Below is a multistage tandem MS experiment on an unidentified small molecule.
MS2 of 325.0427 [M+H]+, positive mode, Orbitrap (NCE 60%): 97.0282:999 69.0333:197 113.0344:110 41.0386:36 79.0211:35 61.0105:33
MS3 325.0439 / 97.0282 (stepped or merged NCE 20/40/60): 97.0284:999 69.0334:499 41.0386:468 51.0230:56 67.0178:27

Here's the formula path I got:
C9H14N2O9P+, minus C4H9N2O7P gives C5H5O2+
formula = C9H13N2O9P
np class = Carbohydrates > Nucleosides
smiles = OC1C(O)C(COP(=O)(O)O)OC1n1ccc(=O)[nH]c1=O
name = Uridine 5'-monophosphate
